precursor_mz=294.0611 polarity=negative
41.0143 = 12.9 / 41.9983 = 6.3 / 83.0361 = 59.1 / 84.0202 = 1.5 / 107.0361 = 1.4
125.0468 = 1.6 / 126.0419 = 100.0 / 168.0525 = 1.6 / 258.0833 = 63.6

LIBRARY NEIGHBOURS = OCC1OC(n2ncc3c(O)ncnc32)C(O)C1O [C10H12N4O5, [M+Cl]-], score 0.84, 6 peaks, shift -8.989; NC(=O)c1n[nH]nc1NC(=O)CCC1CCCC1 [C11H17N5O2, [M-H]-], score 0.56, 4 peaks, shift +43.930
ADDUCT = [M+Cl]-
NEUTRAL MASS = 259.0917
FORMULA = C8H13N5O5
FRAGMENTS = 258.0833 C8H12N5O5-; 126.0419 C3H4N5O-; 83.0361 C2H3N4-; 41.9983 CNO-
DIAGNOSTIC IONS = 41.9983 = cyanate
RDBE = 5
SMILES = OC1C(CO)OC(n2c(N)nc(N)nc2=O)C1O
NAME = 6-Amino-5-azacytidine
INSTRUMENT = Orbitrap ID-X, MSn scans merged into one pseudo-MS2
COLLISION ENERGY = NCE 15/20/40/60 merged
